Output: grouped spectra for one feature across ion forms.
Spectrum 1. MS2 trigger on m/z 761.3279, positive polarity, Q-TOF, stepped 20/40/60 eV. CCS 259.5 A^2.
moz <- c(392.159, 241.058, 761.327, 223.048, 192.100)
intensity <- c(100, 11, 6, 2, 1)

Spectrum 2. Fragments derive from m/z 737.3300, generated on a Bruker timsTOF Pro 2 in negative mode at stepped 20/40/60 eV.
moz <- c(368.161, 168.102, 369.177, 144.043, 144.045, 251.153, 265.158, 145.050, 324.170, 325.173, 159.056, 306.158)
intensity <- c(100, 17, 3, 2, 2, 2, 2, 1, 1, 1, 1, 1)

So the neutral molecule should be 369.1693 from 761.3279 as [2M+Na]+; 369.1686 from 737.3300 as [2M-H]-.
Formula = C20H23N3O4
Fragments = from the [2M-H]- precursor, 368.161 C20H22N3O4-; 168.102 C9H14NO2-
Smiles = Cc1nn(CC(=O)N2C(C(=O)O)CC3CCCCC32)c(=O)c2ccccc12
